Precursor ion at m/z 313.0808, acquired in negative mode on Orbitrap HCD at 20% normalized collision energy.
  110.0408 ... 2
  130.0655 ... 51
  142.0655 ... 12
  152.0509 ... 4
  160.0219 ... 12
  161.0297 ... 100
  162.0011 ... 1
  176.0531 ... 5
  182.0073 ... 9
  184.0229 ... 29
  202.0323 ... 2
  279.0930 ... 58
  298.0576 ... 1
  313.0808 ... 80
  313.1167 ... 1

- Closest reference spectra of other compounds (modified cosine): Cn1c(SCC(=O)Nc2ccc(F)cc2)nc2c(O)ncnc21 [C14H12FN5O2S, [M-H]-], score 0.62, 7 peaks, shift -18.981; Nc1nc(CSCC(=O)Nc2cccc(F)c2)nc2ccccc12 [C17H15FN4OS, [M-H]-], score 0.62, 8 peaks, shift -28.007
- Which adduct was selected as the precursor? [M-H]-
- Which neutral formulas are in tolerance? C9H19FN4O3S2 (-0.6 ppm), C15H17F2O3P (-0.8 ppm), C11H18Cl2F2N4 (+1.3 ppm), C17H15FN2OS (-2.7 ppm); 35 CHNOPSFCl formulas within 5 ppm
- Top-ranked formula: C17H15FN2OS
- Which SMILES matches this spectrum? Cc1[nH]c2ccccc2c1SCC(=O)Nc1ccc(F)cc1
